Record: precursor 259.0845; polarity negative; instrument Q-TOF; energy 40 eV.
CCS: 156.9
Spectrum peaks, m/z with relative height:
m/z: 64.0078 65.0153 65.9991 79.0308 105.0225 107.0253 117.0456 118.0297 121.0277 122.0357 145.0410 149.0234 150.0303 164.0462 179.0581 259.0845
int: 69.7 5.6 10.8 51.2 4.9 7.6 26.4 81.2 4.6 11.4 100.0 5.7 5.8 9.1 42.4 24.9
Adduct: [M-H]-
Formula: C12H12N4O3
Smiles: Cn1c(NCc2ccoc2)c(C#N)c(=O)n(C)c1=O
